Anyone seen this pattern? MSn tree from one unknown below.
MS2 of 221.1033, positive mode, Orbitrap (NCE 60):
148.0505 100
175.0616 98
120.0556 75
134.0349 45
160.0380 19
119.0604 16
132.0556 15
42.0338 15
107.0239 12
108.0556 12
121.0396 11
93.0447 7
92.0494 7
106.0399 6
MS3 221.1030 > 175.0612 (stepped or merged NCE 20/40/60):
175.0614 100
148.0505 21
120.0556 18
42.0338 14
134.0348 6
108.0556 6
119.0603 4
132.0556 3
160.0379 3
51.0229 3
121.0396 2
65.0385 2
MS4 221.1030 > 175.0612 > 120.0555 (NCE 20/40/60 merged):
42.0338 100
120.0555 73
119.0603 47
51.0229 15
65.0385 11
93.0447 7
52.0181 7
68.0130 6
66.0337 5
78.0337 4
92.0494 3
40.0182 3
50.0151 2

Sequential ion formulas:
C10H13N4O2+ -(C2H6O)-> C8H7N4O+ -(C2HNO)-> C6H6N3+
1. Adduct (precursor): [M+H]+
2. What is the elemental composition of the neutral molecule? C10H12N4O2
3. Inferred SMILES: CCn1cc(C(=O)O)c(-c2cnn(C)c2)n1
